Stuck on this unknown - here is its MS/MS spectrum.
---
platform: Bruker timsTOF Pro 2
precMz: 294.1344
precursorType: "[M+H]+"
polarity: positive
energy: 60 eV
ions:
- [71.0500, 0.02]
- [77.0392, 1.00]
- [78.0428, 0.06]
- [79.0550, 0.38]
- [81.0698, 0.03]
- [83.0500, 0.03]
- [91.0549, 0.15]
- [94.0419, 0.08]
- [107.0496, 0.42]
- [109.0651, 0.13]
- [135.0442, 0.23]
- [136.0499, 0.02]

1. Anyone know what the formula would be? C15H19NO5
2. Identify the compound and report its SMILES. Cc1ccc(C(=O)NC2(CC(=O)O)CCOCC2)cc1O
